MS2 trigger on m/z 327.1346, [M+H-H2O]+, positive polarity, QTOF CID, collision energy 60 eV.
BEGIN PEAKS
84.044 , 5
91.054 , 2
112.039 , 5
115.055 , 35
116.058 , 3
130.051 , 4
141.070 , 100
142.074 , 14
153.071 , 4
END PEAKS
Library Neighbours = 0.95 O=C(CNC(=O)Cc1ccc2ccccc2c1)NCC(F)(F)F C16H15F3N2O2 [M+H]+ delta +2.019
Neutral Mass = 344.1372
Candidate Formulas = C18H20N2O5 (+1.9 ppm), C10H25ClN6O3S (-5.4 ppm), C13H29ClN2O2S2 (+5.8 ppm), C12H29N2O3PS2 (+6.3 ppm); 70 CHNOPSFCl formulas within 10 ppm
Formula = C18H20N2O5
Precursor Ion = C18H19N2O4+
Fragments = 153.071 C12H9+; 141.070 C11H9+; 130.051 C5H8NO3+; 112.039 C5H6NO2+; 84.044 C4H6NO+
Diagnostic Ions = 91.054 = benzyl/tropylium
Rdbe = 10
Smiles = CC(O)(CNC(=O)CNC(=O)Cc1cccc2ccccc12)C(=O)O
Name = 2-hydroxy-2-methyl-3-{2-[2-(naphthalen-1-yl)acetamido]acetamido}propanoic acid
